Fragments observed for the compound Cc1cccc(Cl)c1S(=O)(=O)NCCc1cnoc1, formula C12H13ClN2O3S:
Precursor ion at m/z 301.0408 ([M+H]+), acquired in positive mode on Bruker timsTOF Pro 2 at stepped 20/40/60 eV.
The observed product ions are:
83.0614 7 C4H7N2+
89.0399 20 C7H5+
95.0617 10 C5H7N2+
96.0457 3 C5H6NO+
99.0008 16
111.0565 14 C5H7N2O+
112.0641 23 C5H8N2O+
125.0161 100
141.0109 5
153.0221 5
188.9778 19 C7H6ClO2S+
301.0419 14 C12H14ClN2O3S+
Collision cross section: 164.6
